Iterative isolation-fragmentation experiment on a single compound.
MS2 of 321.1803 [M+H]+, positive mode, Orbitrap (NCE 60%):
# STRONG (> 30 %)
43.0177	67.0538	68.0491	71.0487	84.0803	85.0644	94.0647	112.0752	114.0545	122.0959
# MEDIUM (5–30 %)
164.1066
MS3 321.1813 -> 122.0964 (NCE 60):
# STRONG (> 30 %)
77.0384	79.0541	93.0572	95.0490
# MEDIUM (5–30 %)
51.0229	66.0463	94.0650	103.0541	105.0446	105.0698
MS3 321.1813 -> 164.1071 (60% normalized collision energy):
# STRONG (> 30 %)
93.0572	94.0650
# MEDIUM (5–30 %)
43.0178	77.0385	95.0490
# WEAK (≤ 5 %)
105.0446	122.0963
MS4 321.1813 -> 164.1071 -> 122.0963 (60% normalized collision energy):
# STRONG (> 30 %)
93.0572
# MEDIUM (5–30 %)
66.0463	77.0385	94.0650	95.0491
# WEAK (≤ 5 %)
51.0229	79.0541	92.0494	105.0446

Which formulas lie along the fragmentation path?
C17H25N2O4+ -(C9H13NO4)-> C8H12N+
C17H25N2O4+ -(C7H11NO3)-> C10H14NO+ -(C2H2O)-> C8H12N+
Q: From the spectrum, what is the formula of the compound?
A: C17H24N2O4
Q: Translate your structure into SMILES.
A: CCc1ccccc1NC(=O)CC(NCC1CCCO1)C(=O)O
Q: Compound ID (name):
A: 4-(2-ethylanilino)-4-oxo-2-(oxolan-2-ylmethylamino)butanoic acid
